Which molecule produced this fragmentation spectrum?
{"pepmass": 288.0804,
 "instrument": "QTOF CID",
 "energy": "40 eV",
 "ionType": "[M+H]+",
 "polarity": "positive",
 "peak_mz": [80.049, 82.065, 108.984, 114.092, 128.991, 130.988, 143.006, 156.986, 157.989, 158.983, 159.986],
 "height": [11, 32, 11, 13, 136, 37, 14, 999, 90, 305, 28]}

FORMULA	C13H15ClFNO3
SMILES	COC1CC(CO)N(C(=O)c2ccc(Cl)cc2F)C1
